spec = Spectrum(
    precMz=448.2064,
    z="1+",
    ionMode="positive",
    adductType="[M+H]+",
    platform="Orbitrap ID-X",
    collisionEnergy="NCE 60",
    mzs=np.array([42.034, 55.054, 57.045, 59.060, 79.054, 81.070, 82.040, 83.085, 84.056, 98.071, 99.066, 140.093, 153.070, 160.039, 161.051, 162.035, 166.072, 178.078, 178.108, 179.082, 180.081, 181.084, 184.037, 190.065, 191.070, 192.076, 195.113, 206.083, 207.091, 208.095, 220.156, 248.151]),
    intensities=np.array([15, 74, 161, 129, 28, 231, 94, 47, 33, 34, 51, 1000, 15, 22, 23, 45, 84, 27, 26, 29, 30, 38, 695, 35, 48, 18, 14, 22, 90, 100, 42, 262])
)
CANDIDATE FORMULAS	C16H38N3O5PS2 (+0.2 ppm), C21H24F3N7O (-0.7 ppm), C19H34F4NO2PS (+1.6 ppm), C25H34ClNO2S (-1.7 ppm), C23H33ClF3NS (+3.8 ppm); 75 CHNOPSFCl formulas within 5 ppm
FORMULA	C21H24F3N7O
PRECURSOR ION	C21H25F3N7O+
FRAGMENTS	248.151 C12H18N5O+, 207.091 C14H11N2+, 184.037 C9H5F3N+, 140.093 C5H10N5+, 81.070 C6H9+
SMILES	CNc1nc(C)nc(NC2CCCC(C(=O)NCc3ccc(C#N)cc3C(F)(F)F)C2)n1
